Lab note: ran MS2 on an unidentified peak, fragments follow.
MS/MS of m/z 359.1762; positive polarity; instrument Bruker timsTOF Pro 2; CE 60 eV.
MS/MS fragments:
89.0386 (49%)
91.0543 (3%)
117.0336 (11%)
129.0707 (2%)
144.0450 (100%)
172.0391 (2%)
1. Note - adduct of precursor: [M+H]+
2. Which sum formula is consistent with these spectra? C23H22N2O2
3. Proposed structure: O=C(c1cc2ccccc2c(=O)[nH]1)N1CC(c2ccccc2)C2CCCC21
